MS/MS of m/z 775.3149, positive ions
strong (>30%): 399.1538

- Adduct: [2M+Na]+
- Elemental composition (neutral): C19H24N2O6
- Which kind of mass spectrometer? Bruker timsTOF Pro 2
- Collision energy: 40 eV
- Collision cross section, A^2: 266.7
